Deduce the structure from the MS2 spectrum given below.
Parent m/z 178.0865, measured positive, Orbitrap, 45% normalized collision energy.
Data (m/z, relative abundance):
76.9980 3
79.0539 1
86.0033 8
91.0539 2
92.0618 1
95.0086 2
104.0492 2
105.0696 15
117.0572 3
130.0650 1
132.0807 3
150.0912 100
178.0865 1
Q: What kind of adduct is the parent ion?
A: [M+H]+
Q: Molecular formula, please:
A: C10H11NO2
Q: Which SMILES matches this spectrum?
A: O=C(O)c1cc2c(cn1)CCCC2
Q: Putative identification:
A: 5,6,7,8-tetrahydroisoquinoline-3-carboxylic acid
